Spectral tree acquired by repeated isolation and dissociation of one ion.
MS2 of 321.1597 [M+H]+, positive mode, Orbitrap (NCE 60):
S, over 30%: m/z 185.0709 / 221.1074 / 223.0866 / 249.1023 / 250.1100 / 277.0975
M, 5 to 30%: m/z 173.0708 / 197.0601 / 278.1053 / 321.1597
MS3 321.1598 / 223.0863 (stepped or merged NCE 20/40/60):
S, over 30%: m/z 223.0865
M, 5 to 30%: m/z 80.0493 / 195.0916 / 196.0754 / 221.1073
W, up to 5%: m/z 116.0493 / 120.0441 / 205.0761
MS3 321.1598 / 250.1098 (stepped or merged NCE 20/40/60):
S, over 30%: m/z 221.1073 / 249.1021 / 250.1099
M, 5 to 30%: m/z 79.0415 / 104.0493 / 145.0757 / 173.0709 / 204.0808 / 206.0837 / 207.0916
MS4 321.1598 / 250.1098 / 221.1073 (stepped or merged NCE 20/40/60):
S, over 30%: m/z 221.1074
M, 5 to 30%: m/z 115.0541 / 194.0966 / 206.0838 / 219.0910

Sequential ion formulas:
C20H21N2O2+, minus C6H10O gives C14H11N2O+
C20H21N2O2+, minus C4H7O gives C16H14N2O+, minus CHO gives C15H13N2+
FORMULA: C20H20N2O2
SMILES: CCCCc1c(O)cc(-c2ccncc2)n(-c2ccccc2)c1=O
